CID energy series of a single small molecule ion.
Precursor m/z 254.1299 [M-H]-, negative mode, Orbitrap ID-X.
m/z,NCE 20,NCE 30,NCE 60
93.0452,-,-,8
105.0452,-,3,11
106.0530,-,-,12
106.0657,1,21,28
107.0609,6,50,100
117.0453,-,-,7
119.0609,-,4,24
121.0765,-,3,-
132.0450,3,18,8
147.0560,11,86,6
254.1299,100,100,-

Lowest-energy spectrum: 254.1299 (C15H16N3O-) on top. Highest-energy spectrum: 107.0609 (C6H7N2-) on top.
fragments: 147.0560 C8H7N2O-, 132.0450 C8H6NO-, 119.0609 C7H7N2-, 107.0609 C6H7N2-, 106.0657 C7H8N-, 106.0530 C6H6N2-, 105.0452 C6H5N2-
formula: C15H17N3O
smiles: Cc1ccccc1NC(=O)Cn1ccnc1C1CC1
